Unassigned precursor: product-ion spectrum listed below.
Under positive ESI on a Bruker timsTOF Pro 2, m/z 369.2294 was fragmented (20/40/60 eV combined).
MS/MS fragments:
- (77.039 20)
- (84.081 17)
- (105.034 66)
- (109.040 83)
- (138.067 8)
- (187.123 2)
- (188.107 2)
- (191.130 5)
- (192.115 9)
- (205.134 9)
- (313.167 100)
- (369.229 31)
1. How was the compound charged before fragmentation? [M+H]+
2. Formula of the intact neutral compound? C21H28N4O2
3. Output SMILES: Cc1cc(C(=O)N2CCC(NC(=O)c3ccccc3)CC2)nn1C(C)(C)C
